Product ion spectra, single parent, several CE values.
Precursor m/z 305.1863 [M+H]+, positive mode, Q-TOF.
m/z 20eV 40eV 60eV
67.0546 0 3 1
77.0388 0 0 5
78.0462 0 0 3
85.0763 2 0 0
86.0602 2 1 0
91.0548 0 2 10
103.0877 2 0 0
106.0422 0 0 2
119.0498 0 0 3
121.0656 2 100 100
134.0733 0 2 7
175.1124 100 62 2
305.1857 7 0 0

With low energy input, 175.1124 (C12H15O+) is the prominent product ion; with high energy input, 121.0656 (C8H9O+) is.
1. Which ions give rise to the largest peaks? 175.1124 C12H15O+; 121.0656 C8H9O+; 91.0548 C7H7+
2. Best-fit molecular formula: C17H24N2O3
3. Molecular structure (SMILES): c1cc(C2(C(=O)NCCNC(C)=O)CCCC2)ccc1OC
